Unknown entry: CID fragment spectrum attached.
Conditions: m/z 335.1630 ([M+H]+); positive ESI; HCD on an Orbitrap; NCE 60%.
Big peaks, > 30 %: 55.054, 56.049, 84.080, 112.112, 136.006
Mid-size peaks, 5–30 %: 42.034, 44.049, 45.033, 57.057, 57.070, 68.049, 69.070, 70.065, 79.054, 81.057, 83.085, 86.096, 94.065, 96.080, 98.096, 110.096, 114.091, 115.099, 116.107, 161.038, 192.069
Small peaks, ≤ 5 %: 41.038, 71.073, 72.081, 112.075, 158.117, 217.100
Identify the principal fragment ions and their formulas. 136.006 C3H6NO3S+, 114.091 C6H12NO+, 112.112 C7H14N+, 96.080 C6H10N+, 94.065 C6H8N+, 84.080 C5H10N+, 56.049 C3H6N+, 55.054 C4H7+. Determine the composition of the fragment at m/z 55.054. C4H7+. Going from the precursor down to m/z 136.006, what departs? C11H21NO2. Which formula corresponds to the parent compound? C14H26N2O5S. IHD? 3. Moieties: carboxylic acid; sulfonamide; piperidine; morpholine. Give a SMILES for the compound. CC1(C)CCN(S(=O)(=O)N2CCOC(C)(C)C2)C(C(=O)O)C1.
